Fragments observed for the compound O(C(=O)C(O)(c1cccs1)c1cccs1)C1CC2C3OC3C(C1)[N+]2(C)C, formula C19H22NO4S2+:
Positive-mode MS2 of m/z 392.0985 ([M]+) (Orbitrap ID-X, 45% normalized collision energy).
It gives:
strong (>30%): 152.1069 170.1176
weak (<5%): 81.0333 82.0649 84.0805 94.0649 392.0999
